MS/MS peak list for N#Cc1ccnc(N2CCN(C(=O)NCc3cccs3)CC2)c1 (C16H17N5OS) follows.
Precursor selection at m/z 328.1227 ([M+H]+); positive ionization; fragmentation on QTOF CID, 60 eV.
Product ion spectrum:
97.011, 1.00 C5H5S+ / 103.029, 0.27 C6H3N2+ / 105.045, 0.03 C6H5N2+ / 119.061, 0.13 C7H7N2+ / 120.057, 0.10 C6H6N3+ / 129.046, 0.02 C5H9N2S+ / 144.056, 0.06 C8H6N3+ / 146.072, 0.42 C8H8N3+ / 157.065, 0.04 / 172.086, 0.03 C10H10N3+ / 173.082, 0.04 C9H9N4+
